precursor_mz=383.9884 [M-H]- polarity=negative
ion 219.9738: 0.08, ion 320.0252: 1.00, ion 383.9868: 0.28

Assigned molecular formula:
C14H12ClN3O4S2
What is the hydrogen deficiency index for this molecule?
10
Compound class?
Benzene and substituted derivatives / Sulfanilides
Structure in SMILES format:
c1[nH]c2c(NS(=O)(=O)c3ccc(S(N)(=O)=O)cc3)cccc2c1Cl
Known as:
Indisulam
Instrument:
Orbitrap ID-X
CE:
NCE 20
